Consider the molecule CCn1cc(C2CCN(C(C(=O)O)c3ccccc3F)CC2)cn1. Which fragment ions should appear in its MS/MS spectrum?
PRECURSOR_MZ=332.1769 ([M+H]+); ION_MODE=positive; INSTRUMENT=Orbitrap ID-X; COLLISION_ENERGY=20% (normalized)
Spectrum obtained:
{"mz": [332.177, 286.172, 180.150, 236.108, 153.035, 123.092, 178.134], "RelativeIntensity": [100, 12, 10, 7, 3, 3, 2], "ion": ["C18H23FN3O2+", "C17H21FN3+", "C10H18N3+", "C13H15FNO2+", "C8H6FO2+", "C7H11N2+", "C10H16N3+"]}
